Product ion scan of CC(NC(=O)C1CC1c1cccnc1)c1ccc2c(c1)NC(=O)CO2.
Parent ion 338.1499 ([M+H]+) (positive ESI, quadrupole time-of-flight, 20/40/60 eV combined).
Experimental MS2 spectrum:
30-100%:
118.0659	176.0713	338.1504
5-30%:
91.0550	117.0583	119.0500	120.0813	146.0608	148.0763	163.0874
0-5%:
103.0549	106.0659	134.0606
Collision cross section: 174.6
